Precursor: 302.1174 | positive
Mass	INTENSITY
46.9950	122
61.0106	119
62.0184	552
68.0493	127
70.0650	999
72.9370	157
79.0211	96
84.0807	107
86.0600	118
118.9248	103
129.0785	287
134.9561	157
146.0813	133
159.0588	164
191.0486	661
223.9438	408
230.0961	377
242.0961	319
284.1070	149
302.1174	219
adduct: [M+H]+
candidate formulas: C12H19N3O4S (+1.6 ppm), C10H21FNO6P (+3.6 ppm), C11H24ClNO4S (-4.4 ppm); 23 CHNOPSFCl formulas within 5 ppm
formula: C12H19N3O4S
precursor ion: C12H20N3O4S+
neutral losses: H2O (water) to 284.1070, C2H4O2 (acetic acid) to 242.0961
smiles: CC(C)c1ncc(S(=O)(=O)N(CCC(=O)O)C2CC2)[nH]1
instrument: Orbitrap ID-X, MSn scans merged into one pseudo-MS2
collision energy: merged NCE 15/20/30/40/60
